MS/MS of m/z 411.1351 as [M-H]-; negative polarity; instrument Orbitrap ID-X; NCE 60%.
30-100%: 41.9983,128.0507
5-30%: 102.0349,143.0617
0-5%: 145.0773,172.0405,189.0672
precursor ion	C25H19N2O4-
formula	C25H20N2O4
rdbe	17
groups	carboxylic acid; nitrile; carbamate; benzene ring
smiles	N#Cc1ccc(C(CC(=O)O)NC(=O)OCC2c3ccccc3-c3ccccc32)cc1
